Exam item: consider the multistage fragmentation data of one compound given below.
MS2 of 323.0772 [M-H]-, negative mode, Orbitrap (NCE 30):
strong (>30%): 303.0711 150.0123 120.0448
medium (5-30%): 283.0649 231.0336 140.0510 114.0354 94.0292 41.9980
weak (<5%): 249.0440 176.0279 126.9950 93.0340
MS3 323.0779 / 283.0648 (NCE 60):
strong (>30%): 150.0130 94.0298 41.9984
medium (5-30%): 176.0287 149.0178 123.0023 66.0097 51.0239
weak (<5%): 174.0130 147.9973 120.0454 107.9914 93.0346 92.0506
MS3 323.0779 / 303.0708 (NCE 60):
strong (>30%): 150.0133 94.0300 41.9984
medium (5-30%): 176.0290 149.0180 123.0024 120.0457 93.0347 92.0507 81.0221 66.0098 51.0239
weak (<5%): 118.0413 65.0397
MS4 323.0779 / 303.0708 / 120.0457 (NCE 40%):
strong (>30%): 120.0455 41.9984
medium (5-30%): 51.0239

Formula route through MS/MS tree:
C14H13F2N4OS-, minus F2H2 gives C14H11N4OS-
C14H13F2N4OS-, minus FH gives C14H12FN4OS-, minus C7H6FN3S gives C7H6NO-
formula: C14H14F2N4OS
smiles: O=C(NC1CN(c2ncnc3ccsc23)C1)C1CC(F)(F)C1
